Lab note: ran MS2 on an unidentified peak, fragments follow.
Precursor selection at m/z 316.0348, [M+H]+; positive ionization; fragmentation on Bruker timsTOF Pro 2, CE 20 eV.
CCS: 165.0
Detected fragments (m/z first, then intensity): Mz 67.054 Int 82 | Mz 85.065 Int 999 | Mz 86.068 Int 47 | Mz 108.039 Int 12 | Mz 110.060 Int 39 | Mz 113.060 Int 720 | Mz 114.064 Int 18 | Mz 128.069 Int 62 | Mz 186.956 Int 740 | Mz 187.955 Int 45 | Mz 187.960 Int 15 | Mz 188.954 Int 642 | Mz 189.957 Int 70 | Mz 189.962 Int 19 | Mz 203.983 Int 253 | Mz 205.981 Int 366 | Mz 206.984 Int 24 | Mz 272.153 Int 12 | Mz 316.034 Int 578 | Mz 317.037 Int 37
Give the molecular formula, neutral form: C13H15BrFNO2
Tentative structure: O=C(NCc1ccc(Br)c(F)c1)C1CCOCC1
